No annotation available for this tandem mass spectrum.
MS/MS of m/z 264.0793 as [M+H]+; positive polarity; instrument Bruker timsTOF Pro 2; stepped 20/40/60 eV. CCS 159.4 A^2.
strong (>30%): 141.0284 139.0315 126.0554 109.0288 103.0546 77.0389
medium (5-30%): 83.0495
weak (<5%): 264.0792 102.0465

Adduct [M+H]+ -> M = 264.0793 - 1.0073 = 263.0720 Da
Formula: C14H14ClNO2, +2.7 ppm, RDBE 8 (one of 31 candidates at 10 ppm).
Interpretation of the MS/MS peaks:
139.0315 C8H8Cl+, loss of C6H7NO2
126.0554 C6H8NO2+, loss of C8H7Cl
109.0288 C6H5O2+, loss of C8H10ClN
103.0546 C8H7+, loss of C6H8ClNO2
102.0465 C8H6+, loss of C6H9ClNO2
83.0495 C5H7O+, loss of C9H8ClNO
77.0389 C6H5+, loss of C8H10ClNO2; phenyl
Product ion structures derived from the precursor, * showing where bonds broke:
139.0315 *C(C)c1cccc(Cl)c1
126.0554 *NC(=O)c1ccoc1C
109.0288 *C(=O)c1ccoc1C
103.0546 *c1cccc(C(*)C)c1
The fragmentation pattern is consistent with Cc1occc1C(=O)NC(C)c1cccc(Cl)c1, formula C14H14ClNO2.
No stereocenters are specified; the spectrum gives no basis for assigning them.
